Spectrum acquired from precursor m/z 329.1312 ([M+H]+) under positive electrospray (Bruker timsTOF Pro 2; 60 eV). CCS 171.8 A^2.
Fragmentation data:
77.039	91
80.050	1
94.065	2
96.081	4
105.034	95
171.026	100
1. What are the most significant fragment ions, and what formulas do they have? 171.026 C8H5F2O2+; 105.034 C7H5O+; 96.081 C6H10N+; 77.039 C6H5+
2. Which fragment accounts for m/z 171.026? C8H5F2O2+
3. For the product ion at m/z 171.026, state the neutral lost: C7H14N2O2
4. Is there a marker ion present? 77.039 = phenyl
5. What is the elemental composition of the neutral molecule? C15H18F2N2O4
6. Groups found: amide; alcohol; tertiary amine; benzene ring; piperidine
7. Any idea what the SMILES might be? NC(=O)CC1(O)CCCN(Cc2ccc3c(c2)OC(F)(F)O3)C1
